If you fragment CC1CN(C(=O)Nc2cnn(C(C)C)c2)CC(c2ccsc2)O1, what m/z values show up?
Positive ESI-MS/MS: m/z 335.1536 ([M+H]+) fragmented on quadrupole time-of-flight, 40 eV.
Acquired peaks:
82.041 2
86.060 4
97.011 11
99.027 2
110.035 100
111.029 18
124.022 2
137.035 6
139.058 4
149.042 4
152.083 14
166.069 15
184.079 9
